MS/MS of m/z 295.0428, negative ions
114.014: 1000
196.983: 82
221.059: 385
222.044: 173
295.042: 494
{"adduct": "[M-H]-", "formula": "C12H13ClN4OS", "precursor_ion": "C12H12ClN4OS-", "smiles": "Cc1ccc(Cl)cc1NC(=O)CSc1ncnn1C", "instrument": "Bruker timsTOF Pro 2", "collision_energy": "20 eV", "ccs": "165.1"}
